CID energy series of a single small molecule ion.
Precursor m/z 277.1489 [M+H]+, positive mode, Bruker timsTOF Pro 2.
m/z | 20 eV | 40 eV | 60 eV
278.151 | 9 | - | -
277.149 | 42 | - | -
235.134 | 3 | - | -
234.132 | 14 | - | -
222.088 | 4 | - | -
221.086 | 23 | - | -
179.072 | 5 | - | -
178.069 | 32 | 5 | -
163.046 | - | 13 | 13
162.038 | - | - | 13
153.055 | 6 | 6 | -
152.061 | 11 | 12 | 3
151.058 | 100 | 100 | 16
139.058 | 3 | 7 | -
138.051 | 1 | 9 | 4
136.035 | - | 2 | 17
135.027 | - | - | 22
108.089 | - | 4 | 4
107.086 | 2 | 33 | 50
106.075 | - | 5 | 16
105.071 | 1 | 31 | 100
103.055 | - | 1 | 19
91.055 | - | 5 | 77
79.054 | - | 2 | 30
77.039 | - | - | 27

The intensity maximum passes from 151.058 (C9H11S+) at low energy to 105.071 (C8H9+) at high energy.
FRAGMENTS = 221.086 C10H13N4S+, 151.058 C9H11S+, 136.035 C8H8S+, 135.027 C8H7S+, 107.086 C8H11+, 105.071 C8H9+, 103.055 C8H7+, 91.055 C7H7+
FORMULA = C14H20N4S
SMILES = CCCCn1nnnc1CSc1ccc(C)c(C)c1
